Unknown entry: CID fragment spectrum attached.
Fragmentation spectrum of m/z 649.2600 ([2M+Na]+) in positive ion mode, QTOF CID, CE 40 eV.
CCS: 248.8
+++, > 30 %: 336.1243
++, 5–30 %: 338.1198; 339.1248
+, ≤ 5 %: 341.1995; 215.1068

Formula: C15H23NO4S
Smiles: CCOc1cccc(S(=O)(=O)N2CCCC(COC)C2)c1
